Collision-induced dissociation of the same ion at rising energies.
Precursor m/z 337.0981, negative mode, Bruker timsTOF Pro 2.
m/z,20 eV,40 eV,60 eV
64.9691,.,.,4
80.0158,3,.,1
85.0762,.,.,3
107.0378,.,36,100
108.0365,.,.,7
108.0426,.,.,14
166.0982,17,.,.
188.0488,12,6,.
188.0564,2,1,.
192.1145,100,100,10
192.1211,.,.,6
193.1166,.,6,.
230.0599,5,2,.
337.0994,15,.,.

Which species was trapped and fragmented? [M-H]-. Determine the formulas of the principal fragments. 192.1145 C10H14N3O-, 188.0488 C6H10N3O2S-, 166.0982 C8H12N3O-. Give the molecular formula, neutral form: C14H18N4O4S. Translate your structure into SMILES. O=S(=O)(Cc1ccon1)N1CCN(Cc2ncccc2O)CC1.
